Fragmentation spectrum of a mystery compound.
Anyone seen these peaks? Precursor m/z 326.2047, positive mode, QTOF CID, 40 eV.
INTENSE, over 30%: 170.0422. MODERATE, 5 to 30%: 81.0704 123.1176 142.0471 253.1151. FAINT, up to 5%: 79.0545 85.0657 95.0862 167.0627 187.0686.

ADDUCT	[M+H]+
PRECURSOR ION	C17H26F2N3O+
FRAGMENTS	253.1151 C13H15F2N2O+, 170.0422 C8H6F2NO+, 142.0471 C7H6F2N+, 123.1176 C9H15+, 81.0704 C6H9+
FORMULA	C17H25F2N3O
SMILES	CC1(C)CC(NC(=O)c2ccc(C(C)(F)F)nc2)CC(C)(C)N1
